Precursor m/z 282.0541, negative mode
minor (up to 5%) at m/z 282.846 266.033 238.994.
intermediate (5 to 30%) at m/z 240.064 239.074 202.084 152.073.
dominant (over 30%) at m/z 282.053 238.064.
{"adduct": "[M-H]-", "neutral_mass": "283.0611", "formula": "C13H14ClNO4", "name": "2-chloro-5-(oxane-2-amido)benzoic acid", "smiles": "O=C(O)c1cc(NC(=O)C2CCCCO2)ccc1Cl", "instrument": "Bruker timsTOF Pro 2", "collision_energy": "20/40/60 eV combined", "ccs": "174.5"}
